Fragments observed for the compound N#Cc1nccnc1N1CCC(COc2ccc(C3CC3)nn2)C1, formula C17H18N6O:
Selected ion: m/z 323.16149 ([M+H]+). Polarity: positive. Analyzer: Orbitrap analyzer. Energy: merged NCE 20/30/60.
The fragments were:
Major (>30%)	133.05053 [C6H5N4+], 187.09766 [C10H11N4+], 323.16125 [C17H19N6O+]
Moderate (5-30%)	55.05392 [C4H7+], 137.07063 [C7H9N2O+], 159.06618 [C8H7N4+], 170.07112 [C10H8N3+], 173.08182 [C9H9N4+], 227.12920
Minor (<5%)	67.05384 [C5H7+], 97.03917 [C4H5N2O+], 132.05510 [C7H6N3+], 143.05994 [C9H7N2+], 160.08642 [C9H10N3+], 171.06620 [C9H7N4+], 191.11769 [C11H15N2O+]
